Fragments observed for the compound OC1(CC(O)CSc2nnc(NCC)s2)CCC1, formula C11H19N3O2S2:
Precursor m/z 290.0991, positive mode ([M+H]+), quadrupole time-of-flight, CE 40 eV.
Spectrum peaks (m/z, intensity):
Major (over 30%) | 162.0160 [C4H8N3S2+]	88.0222	204.0266 [C6H10N3OS2+]	91.0551 [C7H7+]
Moderate (5 to 30%) | 77.0394 [C6H5+]	128.0286 [C4H6N3S+]	161.0081	160.0005 [C4H6N3S2+]	103.0329	93.0706 [C7H9+]
Minor (up to 5%) | 97.0112 [C5H5S+]	133.9841 [C2H4N3S2+]	101.0176	200.0321 [C7H10N3S2+]	81.0715 [C6H9+]	102.0247	125.0422 [C7H9S+]	130.0433 [C4H8N3S+]
